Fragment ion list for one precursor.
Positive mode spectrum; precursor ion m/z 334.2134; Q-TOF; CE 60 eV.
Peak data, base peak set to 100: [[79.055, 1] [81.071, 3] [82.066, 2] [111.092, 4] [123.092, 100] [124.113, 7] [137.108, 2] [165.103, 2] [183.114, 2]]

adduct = [M+H]+
formula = C18H27N3O3
name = 1-[3-(1,3,5-trimethyl-1H-pyrazol-4-yl)propanoyl]-octahydro-1H-indole-2-carboxylic acid
smiles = Cc1nn(C)c(C)c1CCC(=O)N1C(C(=O)O)CC2CCCCC21
